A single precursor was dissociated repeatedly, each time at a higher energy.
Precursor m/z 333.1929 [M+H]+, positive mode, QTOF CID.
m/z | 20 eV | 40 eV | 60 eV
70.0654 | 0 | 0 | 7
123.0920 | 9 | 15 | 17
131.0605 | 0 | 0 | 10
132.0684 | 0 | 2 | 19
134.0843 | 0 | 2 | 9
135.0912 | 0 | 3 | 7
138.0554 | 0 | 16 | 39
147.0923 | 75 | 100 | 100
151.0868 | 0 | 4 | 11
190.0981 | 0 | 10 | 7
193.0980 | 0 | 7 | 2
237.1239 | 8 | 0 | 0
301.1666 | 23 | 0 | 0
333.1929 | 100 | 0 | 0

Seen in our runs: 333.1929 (C17H25N4O3+) tops the low-energy scan, 147.0923 (C9H11N2+) tops the high-energy scan.
1. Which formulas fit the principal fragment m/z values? 301.1666 C16H21N4O2+; 190.0981 C10H12N3O+; 151.0868 C8H11N2O+; 147.0923 C9H11N2+; 138.0554 C7H8NO2+; 132.0684 C8H8N2+; 131.0605 C8H7N2+; 123.0920 C7H11N2+
2. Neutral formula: C17H24N4O3
3. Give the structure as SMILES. COC1CC(c2nc(C)c(C)[nH]2)N(C(=O)c2cc(C(C)C)on2)C1
